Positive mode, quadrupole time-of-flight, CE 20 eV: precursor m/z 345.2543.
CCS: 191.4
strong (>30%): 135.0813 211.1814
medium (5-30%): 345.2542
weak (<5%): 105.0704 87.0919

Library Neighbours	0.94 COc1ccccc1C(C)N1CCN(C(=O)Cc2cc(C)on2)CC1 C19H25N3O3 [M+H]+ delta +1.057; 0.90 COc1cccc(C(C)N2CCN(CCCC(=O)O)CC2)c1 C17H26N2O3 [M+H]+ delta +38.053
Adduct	[M+H]+
Formula	C21H32N2O2
Fragments	211.1814 C12H23N2O+; 135.0813 C9H11O+
Groups	amide; methoxy; tertiary amine; benzene ring; piperazine
Smiles	COc1ccccc1C(C)N1CCN(C(=O)CC(C)(C)C2CC2)CC1
Name	3-cyclopropyl-1-{4-[1-(2-methoxyphenyl)ethyl]piperazin-1-yl}-3-methylbutan-1-one
